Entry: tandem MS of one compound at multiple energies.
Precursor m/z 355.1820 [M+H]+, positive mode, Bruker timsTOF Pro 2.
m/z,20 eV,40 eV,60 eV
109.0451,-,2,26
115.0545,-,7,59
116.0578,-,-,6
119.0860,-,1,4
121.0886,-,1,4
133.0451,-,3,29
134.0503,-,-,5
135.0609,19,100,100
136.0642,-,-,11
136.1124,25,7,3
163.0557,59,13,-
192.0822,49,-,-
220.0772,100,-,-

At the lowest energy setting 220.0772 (C12H11FNO2+) is the base peak; at the highest, 135.0609 (C9H8F+) is.
fragments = 220.0772 C12H11FNO2+, 192.0822 C11H11FNO+, 163.0557 C10H8FO+, 136.1124 C9H14N+, 135.0609 C9H8F+, 133.0451 C9H6F+, 115.0545 C9H7+, 109.0451 C7H6F+
formula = C21H23FN2O2
smiles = Cc1cc(C)c(NC(=O)CNC(=O)C2(c3ccc(F)cc3)CC2)c(C)c1
